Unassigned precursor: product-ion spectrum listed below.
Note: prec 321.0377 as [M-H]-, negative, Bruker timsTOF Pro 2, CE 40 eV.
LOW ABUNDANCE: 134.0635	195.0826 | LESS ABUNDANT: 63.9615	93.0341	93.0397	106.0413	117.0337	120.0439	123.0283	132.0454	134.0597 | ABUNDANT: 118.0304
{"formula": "C14H14N2O3S2", "smiles": "Cc1ccc(CNS(=O)(=O)Cc2noc3ccccc23)s1"}
